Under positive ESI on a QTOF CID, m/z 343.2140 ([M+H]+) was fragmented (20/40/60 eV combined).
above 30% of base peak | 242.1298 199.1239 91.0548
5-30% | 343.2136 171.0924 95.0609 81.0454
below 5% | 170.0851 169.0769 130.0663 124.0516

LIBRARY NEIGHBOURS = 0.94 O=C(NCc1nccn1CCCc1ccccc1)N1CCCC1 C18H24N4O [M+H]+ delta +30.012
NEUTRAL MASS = 342.2056
FORMULA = C19H26N4O2
RDBE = 9
SMILES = CC1CN(C(=O)NCc2nccn2CCCc2ccccc2)CCO1
